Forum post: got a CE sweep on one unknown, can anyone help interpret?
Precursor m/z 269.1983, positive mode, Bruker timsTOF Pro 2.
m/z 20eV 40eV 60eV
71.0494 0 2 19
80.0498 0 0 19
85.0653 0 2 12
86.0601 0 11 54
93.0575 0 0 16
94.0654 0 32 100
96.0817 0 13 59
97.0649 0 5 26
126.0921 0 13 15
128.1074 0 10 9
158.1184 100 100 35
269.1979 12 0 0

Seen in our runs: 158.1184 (C8H16NO2+) tops the low-energy scan, 94.0654 (C6H8N+) tops the high-energy scan.
adduct	[M+H]+
formula	C13H24N4O2
smiles	n1cnc(CN2CC(OC)CC2COC)n1CCC
name	5-{[(2S,4R)-4-methoxy-2-(methoxymethyl)pyrrolidin-1-yl]methyl}-1-propyl-1H-1,2,4-triazole
